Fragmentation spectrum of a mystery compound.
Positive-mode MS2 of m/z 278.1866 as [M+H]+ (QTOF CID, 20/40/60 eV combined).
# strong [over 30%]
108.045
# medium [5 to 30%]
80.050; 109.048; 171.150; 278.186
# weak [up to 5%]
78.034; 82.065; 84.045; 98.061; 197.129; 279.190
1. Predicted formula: C15H23N3O2
2. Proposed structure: Cc1cc[nH]c1C(=O)NC1CCC(=O)NC1C(C)(C)C
3. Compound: N-[(2S,3R)-2-tert-butyl-6-oxopiperidin-3-yl]-3-methyl-1H-pyrrole-2-carboxamide
